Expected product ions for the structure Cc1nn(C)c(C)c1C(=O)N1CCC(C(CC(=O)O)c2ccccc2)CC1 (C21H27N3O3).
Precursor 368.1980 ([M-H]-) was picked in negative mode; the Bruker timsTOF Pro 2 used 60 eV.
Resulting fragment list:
107.061  8 C6H7N2-;
109.077  100 C6H9N2-;
122.048  10 C6H6N2O-;
146.047  4 C8H6N2O-;
159.056  6 C9H7N2O-;
161.071  14 C9H9N2O-;
173.071  6 C10H9N2O-;
175.089  6 C10H11N2O-
Collision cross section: 198.8
